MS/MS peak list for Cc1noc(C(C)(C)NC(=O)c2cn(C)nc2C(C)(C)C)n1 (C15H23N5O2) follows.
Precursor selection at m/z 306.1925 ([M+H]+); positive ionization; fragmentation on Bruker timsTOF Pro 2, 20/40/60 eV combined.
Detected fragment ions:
ions = [
    (306.1935, 100, "C15H24N5O2+"),
    (222.1607, 35, "C12H20N3O+"),
    (109.0402, 28, "C5H5N2O+"),
    (165.1028, 25, "C9H13N2O+"),
    (82.0295, 21, "C4H4NO+"),
    (166.1016, 5),
    (149.0714, 3, "C8H9N2O+")
]
